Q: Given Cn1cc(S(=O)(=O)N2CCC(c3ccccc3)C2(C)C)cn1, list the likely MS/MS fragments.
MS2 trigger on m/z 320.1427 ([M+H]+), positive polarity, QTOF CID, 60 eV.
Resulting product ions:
# peak_mz, I
81.0455, 0.29
91.0550, 0.45
97.0400, 0.26
103.0549, 0.06
105.0706, 0.06
115.0551, 0.39
117.0704, 0.43
129.0703, 0.12
130.0779, 0.04
131.0858, 0.04
145.0070, 1.00
